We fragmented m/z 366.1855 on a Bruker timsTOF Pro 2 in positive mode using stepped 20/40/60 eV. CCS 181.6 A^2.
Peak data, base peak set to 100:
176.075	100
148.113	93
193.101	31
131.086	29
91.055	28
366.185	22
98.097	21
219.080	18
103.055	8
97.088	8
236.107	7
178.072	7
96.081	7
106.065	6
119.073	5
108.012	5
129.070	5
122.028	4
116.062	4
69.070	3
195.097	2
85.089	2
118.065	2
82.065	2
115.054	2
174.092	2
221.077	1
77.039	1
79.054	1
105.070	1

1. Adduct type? [M+H]+
2. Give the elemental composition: C18H27N3O3S
3. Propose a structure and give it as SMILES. CS(=O)(=O)N1CCC(CNC(=O)NCC2(c3ccccc3)CC2)CC1
